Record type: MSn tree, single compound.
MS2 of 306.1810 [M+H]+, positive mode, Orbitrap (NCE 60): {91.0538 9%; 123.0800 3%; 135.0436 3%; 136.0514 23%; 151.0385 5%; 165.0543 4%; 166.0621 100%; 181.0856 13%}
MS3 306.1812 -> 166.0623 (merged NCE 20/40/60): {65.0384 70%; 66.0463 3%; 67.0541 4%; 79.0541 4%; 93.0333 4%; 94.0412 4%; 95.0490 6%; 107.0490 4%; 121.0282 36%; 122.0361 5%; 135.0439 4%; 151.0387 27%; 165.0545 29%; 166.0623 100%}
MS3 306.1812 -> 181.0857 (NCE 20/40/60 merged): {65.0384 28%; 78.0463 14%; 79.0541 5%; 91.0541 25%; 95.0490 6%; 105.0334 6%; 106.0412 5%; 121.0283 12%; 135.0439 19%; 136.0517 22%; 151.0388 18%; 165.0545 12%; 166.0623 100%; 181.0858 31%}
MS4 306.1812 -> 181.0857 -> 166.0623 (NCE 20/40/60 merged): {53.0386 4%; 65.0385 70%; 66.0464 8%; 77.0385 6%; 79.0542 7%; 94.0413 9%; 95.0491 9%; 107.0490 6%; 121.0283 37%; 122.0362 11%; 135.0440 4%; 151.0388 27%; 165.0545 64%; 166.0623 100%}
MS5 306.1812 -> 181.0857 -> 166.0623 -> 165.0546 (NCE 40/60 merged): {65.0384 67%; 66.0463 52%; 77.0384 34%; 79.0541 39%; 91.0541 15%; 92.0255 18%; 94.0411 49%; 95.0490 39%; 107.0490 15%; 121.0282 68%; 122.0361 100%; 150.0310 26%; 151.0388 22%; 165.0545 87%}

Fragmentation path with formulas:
C16H24N3O3+ -(C7H14N3)-> C9H10O3+
C16H24N3O3+ -(C6H11N3)-> C10H13O3+ -(CH3)-> C9H10O3+ -(H)-> C9H9O3+
Molecular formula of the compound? C16H23N3O3. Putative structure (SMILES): C(NCCCn1ccnc1)c1ccc(OC)c(OC)c1OC.
